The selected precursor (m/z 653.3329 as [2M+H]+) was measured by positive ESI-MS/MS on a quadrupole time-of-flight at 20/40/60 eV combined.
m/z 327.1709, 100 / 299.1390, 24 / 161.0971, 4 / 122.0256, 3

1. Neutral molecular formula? C19H22N2O3
2. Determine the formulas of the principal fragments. 327.1709 C19H23N2O3+, 299.1390 C17H19N2O3+, 161.0971 C11H13O+, 122.0256 C6H4NO2+
3. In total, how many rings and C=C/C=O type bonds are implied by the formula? 10
4. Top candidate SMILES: CCOc1cc(C(=O)N2CCC(c3ccc(OC)cc3)C2)ccn1
5. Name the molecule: 2-ethoxy-4-[3-(4-methoxyphenyl)pyrrolidine-1-carbonyl]pyridine
